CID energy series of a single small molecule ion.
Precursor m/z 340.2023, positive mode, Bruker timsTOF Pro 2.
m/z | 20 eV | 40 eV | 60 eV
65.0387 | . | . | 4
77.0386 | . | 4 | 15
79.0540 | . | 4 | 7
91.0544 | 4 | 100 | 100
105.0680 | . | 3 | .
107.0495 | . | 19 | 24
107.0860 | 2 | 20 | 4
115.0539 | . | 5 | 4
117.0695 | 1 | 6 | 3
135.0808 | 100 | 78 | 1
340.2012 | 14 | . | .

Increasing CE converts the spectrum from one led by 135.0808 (C9H11O+) to one led by 91.0544 (C7H7+).
Q: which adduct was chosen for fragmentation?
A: [M+H]+
Q: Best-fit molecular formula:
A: C20H25N3O2
Q: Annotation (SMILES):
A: C1(c2ccncc2)C(CNCc2ccccc2OCC)CC(=O)N1C
